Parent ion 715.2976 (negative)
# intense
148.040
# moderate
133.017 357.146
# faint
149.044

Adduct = [2M-H]-
Neutral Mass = 358.1529
Formula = C19H22N2O5
Fragments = 357.146 C19H21N2O5-, 148.040 C8H6NO2-
Smiles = COc1cc(C#N)ccc1OCC(=O)N1C(C(=O)O)CC2CCCCC21
Instrument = Bruker timsTOF Pro 2
Collision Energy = 40 eV
Ccs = 267.6
